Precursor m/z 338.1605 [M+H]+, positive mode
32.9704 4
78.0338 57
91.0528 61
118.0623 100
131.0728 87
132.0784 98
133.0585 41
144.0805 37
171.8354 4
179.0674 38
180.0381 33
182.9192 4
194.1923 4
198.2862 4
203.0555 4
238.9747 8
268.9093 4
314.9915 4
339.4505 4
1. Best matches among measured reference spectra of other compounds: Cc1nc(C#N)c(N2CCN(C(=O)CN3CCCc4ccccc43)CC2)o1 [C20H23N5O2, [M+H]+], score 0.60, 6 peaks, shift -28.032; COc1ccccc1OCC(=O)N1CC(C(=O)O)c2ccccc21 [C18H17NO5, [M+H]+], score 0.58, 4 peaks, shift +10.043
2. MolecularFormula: C18H19N5O2
3. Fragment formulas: 203.0555 C9H7N4O2+; 144.0805 C10H10N+; 131.0728 C9H9N+; 91.0528 C7H7+; 78.0338 C5H4N+
4. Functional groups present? amide, aniline nitrogen, benzene ring, pyridine
5. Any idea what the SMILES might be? CN1CC(CNC(=O)c2cccn3c(=O)[nH]nc23)Cc2ccccc21
6. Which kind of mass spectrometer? Bruker timsTOF Pro 2
7. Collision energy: 60 eV
8. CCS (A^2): 180.5
